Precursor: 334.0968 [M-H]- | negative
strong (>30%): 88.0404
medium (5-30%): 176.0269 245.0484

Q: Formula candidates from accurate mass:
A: C16H18ClN3O3 (+1.2 ppm), C10H19ClN7O2P (+4.3 ppm), C9H20F2N3O6P (-5.1 ppm), C13H18FNO8 (+7.3 ppm), C9H12F3N9O2 (-7.5 ppm); 72 CHNOPSFCl formulas within 10 ppm
Q: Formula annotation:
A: C16H18ClN3O3
Q: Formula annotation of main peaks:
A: 245.0484 C13H10ClN2O-; 176.0269 C10H7ClN-; 88.0404 C3H6NO2-
Q: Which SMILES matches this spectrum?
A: Cc1nn(-c2ccc(Cl)cc2)c(C)c1CC(=O)N(C)CC(=O)O
Q: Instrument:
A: Bruker timsTOF Pro 2
Q: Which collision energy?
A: 40 eV
Q: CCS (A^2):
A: 180.3
